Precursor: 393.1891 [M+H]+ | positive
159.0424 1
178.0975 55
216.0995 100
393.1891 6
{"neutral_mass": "392.1824", "candidate_formulas": "C22H29FO3S (-0.8 ppm), C20H23F3N4O (-1.5 ppm), C15H29N4O6P (-1.7 ppm), C12H25ClF4N8 (-2.2 ppm), C13H20F4N10 (+2.5 ppm); 45 CHNOPSFCl formulas within 5 ppm", "formula": "C20H23F3N4O", "precursor_ion": "C20H24F3N4O+", "groups": "amide, primary amine, benzene ring, pyrazole, trifluoromethyl", "smiles": "NCC1CCCn2ncc(C(=O)N(Cc3ccccc3C(F)(F)F)C3CC3)c21", "instrument": "Orbitrap ID-X", "collision_energy": "20% (normalized)"}
